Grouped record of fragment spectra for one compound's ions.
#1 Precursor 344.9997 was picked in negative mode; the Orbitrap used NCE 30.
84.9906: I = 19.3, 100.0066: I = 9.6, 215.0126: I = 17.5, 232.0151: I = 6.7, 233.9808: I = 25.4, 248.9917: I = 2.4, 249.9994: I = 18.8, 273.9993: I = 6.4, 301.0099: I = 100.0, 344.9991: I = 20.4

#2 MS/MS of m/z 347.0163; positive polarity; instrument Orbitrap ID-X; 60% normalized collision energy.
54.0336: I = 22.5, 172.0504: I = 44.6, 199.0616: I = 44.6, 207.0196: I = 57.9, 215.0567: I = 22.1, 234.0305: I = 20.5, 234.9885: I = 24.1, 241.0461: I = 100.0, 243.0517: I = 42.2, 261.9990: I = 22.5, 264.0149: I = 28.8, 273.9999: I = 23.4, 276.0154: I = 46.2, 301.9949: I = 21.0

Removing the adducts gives 346.0070 from 344.9997 as [M-H]-, 346.0090 from 347.0163 as [M+H]+.
FORMULA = C12H6ClF3N4O3
FRAGMENTS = from the [M-H]- precursor, 301.0099 C11H5ClF3N4O-, 233.9808 C8H2ClF3N2O-, 215.0126 C10H4ClN4-, 84.9906 CF3O-
SMILES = O=C(O)c1cnn(-c2nc3cc(OC(F)(F)F)c(Cl)cc3[nH]2)c1
